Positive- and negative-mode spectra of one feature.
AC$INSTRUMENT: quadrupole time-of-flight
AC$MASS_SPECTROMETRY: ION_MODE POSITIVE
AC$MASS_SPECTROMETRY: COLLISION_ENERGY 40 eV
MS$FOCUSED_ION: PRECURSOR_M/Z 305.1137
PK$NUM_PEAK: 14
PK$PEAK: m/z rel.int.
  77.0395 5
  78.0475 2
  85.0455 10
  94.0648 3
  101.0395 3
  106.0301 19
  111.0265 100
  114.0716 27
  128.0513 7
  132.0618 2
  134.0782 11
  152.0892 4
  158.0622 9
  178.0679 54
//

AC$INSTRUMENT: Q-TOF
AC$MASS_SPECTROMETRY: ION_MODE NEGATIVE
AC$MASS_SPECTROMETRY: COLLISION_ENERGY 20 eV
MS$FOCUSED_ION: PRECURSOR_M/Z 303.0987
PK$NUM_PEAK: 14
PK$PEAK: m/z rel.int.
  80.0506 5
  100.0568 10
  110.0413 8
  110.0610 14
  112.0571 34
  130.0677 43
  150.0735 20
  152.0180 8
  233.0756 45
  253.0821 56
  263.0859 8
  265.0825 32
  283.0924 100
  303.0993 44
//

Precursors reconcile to 304.1064 from 305.1137 as [M+H]+; 304.1060 from 303.0987 as [M-H]-.
Q: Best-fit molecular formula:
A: C13H18F2N2O2S
Q: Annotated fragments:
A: from the [M-H]- precursor, 283.0924 C13H16FN2O2S-; 253.0821 C12H14FN2OS-; 233.0756 C12H13N2OS-; 130.0677 C6H9FNO-; 112.0571 C6H7FN-
Q: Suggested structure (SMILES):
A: Cc1ccc(CNC(=O)N2CCC(F)(F)C(CO)C2)s1
